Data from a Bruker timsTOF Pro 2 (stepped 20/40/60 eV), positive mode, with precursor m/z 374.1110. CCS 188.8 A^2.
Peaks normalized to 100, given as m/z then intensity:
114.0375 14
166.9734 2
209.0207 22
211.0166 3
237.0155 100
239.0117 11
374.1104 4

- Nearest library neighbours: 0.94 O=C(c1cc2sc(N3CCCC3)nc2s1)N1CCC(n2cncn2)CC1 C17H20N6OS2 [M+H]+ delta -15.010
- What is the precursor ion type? [M+H]+
- Possible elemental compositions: C10H16F4N7O2P (-0.5 ppm), C9H12F5N9O2 (+0.8 ppm), C17H19N5OS2 (+1.7 ppm), C12H14F3N9S (-2.1 ppm), C11H21F2N5O3S2 (-4.5 ppm); 117 CHNOPSFCl formulas within 10 ppm
- Composition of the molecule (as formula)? C17H19N5OS2
- Assign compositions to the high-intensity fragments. 237.0155 C10H9N2OS2+, 209.0207 C9H9N2S2+
- Equivalents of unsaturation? 11
- Structure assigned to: 1-{1-[2-(pyrrolidin-1-yl)thieno[2,3-d][1,3]thiazole-5-carbonyl]pyrrolidin-3-yl}-1H-pyrazole
- Give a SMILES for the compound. O=C(c1cc2sc(N3CCCC3)nc2s1)N1CCC(n2cccn2)C1
